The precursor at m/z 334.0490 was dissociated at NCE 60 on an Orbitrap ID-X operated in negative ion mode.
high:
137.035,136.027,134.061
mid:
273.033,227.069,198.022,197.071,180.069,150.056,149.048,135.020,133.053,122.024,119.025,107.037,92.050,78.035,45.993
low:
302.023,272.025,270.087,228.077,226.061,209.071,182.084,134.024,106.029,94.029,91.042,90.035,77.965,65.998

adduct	[M-H]-
formula	C14H13N3O5S
smiles	CC(=O)Nc1ccc(S(=O)(=O)Nc2ccc([N+](=O)[O-])cc2)cc1
name	sulfanitran
